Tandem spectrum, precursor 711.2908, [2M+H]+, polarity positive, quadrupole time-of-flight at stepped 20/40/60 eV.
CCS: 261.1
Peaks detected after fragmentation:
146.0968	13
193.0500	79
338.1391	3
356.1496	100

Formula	C20H21NO5
Smiles	COc1cc(C(=O)N2CCc3ccccc3C2CO)cc2c1OCCO2
Name	[2-(8-methoxy-2,3-dihydro-1,4-benzodioxine-6-carbonyl)-1,2,3,4-tetrahydroisoquinolin-1-yl]methanol
